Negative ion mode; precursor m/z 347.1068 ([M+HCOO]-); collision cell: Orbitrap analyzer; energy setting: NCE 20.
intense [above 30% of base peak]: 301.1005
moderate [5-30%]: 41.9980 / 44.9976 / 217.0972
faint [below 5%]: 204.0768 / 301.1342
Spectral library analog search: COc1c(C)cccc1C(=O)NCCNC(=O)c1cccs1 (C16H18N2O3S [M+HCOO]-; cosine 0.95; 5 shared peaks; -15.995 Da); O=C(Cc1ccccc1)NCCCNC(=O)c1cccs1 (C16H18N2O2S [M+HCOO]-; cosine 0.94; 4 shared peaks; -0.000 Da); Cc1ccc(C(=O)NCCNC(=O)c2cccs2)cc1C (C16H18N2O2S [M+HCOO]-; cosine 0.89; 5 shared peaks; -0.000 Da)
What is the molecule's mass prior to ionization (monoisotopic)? 302.1089
Composition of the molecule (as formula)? C16H18N2O2S
Give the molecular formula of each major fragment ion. 301.1005 C16H17N2O2S-; 217.0972 C12H13N2O2-; 41.9980 CNO-
Can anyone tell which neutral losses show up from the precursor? CH2O2 (formic acid from the adduct) to 301.1005
SMILES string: CCc1ccc(C(=O)NCCNC(=O)c2cccs2)cc1
Any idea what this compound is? N-(2-{[(4-ethylphenyl)carbonyl]amino}ethyl)thiophene-2-carboxamide
